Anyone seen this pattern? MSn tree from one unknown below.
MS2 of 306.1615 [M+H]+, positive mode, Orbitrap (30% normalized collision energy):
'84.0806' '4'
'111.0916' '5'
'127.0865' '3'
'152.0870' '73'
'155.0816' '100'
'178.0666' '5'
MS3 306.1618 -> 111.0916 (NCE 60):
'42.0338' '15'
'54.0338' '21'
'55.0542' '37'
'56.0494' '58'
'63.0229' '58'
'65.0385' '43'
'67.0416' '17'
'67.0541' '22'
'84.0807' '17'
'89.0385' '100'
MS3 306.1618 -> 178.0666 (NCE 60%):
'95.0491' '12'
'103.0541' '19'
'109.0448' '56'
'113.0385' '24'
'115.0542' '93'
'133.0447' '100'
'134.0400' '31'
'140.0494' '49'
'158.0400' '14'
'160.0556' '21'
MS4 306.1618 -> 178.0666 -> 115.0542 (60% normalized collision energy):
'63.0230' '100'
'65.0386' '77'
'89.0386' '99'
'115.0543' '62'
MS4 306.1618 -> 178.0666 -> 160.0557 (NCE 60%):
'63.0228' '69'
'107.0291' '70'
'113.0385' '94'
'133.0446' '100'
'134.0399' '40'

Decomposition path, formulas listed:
C16H21FN3O2+ -(C10H10FNO2)-> C6H11N2+
C16H21FN3O2+ -(C6H12N2O)-> C10H9FNO+ -(CH2FNO)-> C9H7+
C16H21FN3O2+ -(C6H12N2O)-> C10H9FNO+ -(H2O)-> C10H7FN+
{"formula": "C16H20FN3O2", "smiles": "C1CCCC(NC(=O)N2CCc3c(F)cccc3C2)C(=O)N1"}
